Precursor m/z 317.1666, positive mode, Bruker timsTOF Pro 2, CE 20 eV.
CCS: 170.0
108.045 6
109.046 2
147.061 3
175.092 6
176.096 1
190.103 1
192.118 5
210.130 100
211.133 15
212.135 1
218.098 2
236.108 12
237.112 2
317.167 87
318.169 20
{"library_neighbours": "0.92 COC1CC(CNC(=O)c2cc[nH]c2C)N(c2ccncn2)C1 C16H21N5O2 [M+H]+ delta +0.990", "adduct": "[M+H]+", "candidate_formulas": "C18H21FN2O2 (+2.0 ppm), C17H26ClFO2 (-3.8 ppm), C16H20F4N2 (+9.7 ppm); 33 CHNOPSFCl formulas within 10 ppm", "formula": "C18H21FN2O2", "precursor_ion": "C18H22FN2O2+", "groups": "amide; alcohol; benzene ring; pyrrolidine; aryl fluoride", "smiles": "Cc1cc[nH]c1C(=O)N1CCC(CO)(Cc2ccc(F)cc2)C1"}
